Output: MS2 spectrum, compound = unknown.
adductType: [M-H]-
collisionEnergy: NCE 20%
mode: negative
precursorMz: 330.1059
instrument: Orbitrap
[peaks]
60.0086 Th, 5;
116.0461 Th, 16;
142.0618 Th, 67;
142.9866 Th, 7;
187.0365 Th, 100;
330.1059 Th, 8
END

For [M-H]- the neutral molecule weighs 330.1059 + 1.0073 = 331.1132.
Q: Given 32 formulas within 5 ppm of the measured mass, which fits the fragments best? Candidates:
C17H15F2N3O2 -0.2 ppm, 97%
C8H17F3N7O2P -0.5 ppm, 100%
C12H21N5O2S2 -1.5 ppm, 100%
C9H22FN5O3S2 -4.9 ppm, 100%
Coverage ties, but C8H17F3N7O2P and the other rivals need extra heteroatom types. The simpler C12H21N5O2S2 is right (-1.5 ppm; RDBE 5).
Fragments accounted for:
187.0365 C7H11N2S2-, loss of C5H9N3O2
142.9866 C5H5NS2-, loss of C7H15N4O2
142.0618 C5H8N3O2-, loss of C7H12N2S2
116.0461 C3H6N3O2-, loss of C9H14N2S2
The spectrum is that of Axid Ar, C12H21N5O2S2, SMILES CNC(=C[N+](=O)[O-])NCCSCc1csc(CN(C)C)n1.
